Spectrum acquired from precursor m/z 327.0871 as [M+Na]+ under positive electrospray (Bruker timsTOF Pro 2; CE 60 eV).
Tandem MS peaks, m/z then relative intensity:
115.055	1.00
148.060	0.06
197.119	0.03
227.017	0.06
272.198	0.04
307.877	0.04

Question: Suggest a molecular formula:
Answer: C16H17ClN2O2
Question: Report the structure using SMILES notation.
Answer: CC(C)c1cc(C(=O)NC2CCc3cc(Cl)ccc32)no1
Question: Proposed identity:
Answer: N-(5-chloro-2,3-dihydro-1H-inden-1-yl)-5-(propan-2-yl)-1,2-oxazole-3-carboxamide
